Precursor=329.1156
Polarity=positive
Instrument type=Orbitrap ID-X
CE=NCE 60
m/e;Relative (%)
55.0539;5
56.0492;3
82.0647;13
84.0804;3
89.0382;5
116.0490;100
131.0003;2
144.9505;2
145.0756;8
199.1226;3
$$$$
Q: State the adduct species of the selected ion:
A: [M+H]+
Q: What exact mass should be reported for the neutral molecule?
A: 328.1091
Q: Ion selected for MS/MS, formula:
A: C17H18ClN4O+
Q: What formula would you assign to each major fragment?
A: 145.0756 C9H9N2+, 116.0490 C8H6N+, 89.0382 C7H5+, 84.0804 C5H10N+, 82.0647 C5H8N+, 56.0492 C3H6N+, 55.0539 C4H7+
Q: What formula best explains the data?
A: C17H17ClN4O
Q: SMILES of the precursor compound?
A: N#Cc1cccc(CN2CCC(Oc3ncc(Cl)cn3)CC2)c1
